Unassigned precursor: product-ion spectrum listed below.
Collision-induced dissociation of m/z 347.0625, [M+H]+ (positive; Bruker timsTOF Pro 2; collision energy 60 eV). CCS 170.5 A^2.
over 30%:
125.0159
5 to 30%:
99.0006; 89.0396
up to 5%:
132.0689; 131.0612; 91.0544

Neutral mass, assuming [M+H]+: 347.0625 - 1.0073 = 346.0552 Da.
Accurate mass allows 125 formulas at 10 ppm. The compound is C17H15ClN2O2S (+2.7 ppm, 11 rings plus double bonds).
Product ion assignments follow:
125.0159 C7H6Cl+, loss of C10H10N2O2S; chlorobenzyl
99.0006 C3H3N2S+, loss of C14H13ClO2
89.0396 C7H5+, loss of C10H11ClN2O2S
Which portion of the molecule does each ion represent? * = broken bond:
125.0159 *Cc1ccccc1Cl
89.0396 *c1cccc(C)c1
Pretty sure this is 5-{[(2-chlorophenyl)methanesulfinyl]methyl}-3-(3-methylphenyl)-1,2,4-oxadiazole, C17H15ClN2O2S, SMILES Cc1cccc(-c2noc(CS(=O)Cc3ccccc3Cl)n2)c1.
